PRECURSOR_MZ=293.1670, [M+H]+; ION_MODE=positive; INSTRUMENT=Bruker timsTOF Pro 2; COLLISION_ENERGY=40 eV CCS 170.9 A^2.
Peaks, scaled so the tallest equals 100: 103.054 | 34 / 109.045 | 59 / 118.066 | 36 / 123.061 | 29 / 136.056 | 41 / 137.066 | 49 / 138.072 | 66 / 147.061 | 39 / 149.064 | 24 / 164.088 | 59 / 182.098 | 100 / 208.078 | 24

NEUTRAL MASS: 292.1587
FRAGMENTS: 182.098 C10H13FNO+, 164.088 C10H11FN+, 138.072 C8H9FN+, 137.066 C8H8FN+, 109.045 C7H6F+
FORMULA: C16H21FN2O2
RDBE: 7
SMILES: O=C(NCCC1CC1)N1CCOC(c2cccc(F)c2)C1
